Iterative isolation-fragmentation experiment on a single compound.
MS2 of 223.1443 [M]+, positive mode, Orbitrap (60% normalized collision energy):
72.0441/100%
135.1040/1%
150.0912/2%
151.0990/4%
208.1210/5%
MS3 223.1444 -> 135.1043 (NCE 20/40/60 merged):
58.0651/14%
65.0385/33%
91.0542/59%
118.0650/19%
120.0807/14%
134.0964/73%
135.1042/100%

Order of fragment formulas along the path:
C12H19N2O2+ -(C3H6NO2)-> C9H13N+
Predicted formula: C12H19N2O2+. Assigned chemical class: Benzene and substituted derivatives / Phenoxy compounds. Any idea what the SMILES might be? CN(C)C(=O)Oc1cccc([N+](C)(C)C)c1. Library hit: Neostigmine.
